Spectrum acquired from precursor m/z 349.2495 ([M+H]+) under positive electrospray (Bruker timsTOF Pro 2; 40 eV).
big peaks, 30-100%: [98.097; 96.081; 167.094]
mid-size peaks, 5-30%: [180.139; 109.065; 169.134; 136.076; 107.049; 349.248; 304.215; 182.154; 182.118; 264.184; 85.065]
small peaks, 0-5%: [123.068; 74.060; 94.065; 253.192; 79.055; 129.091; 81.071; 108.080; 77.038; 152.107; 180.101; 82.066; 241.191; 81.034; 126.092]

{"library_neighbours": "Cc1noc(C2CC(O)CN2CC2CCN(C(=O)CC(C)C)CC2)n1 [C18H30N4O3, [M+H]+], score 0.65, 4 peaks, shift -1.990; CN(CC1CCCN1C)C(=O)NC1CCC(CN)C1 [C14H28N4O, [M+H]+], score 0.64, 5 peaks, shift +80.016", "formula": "C20H32N2O3", "fragments": "180.139 C11H18NO+; 167.094 C9H13NO2+; 109.065 C7H9O+; 98.097 C6H12N+; 96.081 C6H10N+", "smiles": "Cc1ccc(C2CN(CC3CCN(C(=O)C(C)(C)C)CC3)CCO2)o1"}
